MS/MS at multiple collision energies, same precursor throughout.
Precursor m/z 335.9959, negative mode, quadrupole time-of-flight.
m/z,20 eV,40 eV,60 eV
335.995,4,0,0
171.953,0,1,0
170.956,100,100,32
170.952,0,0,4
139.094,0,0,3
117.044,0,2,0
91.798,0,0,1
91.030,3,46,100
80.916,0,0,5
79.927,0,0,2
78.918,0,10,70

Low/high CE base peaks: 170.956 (C5H4BrN2-) / 91.030 (C5H3N2-).
Question: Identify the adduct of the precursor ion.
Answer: [M-H]-
Question: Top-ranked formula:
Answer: C11H11BrF3N3O
Question: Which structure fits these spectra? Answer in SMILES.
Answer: O=C(Nc1ccncc1Br)NC1(C(F)(F)F)CCC1
